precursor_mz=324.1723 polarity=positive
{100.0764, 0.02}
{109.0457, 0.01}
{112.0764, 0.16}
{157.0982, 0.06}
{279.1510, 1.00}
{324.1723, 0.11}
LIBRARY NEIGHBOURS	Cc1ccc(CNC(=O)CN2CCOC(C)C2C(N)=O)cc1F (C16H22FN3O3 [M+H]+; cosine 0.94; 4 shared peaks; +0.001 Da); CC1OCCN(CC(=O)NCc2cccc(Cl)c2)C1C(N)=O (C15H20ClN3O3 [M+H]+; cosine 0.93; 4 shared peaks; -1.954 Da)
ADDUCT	[M+H]+
FORMULA	C16H22FN3O3
FRAGMENTS	279.1510 C15H20FN2O2+, 157.0982 C7H13N2O2+, 112.0764 C6H10NO+
DIAGNOSTIC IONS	100.0764 = methylene-morpholinium
SMILES	O1CCN(CC(=O)N(C)Cc2ccc(F)cc2)C(C(N)=O)C1C
INSTRUMENT	Bruker timsTOF Pro 2
COLLISION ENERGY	20 eV
CCS	173.9
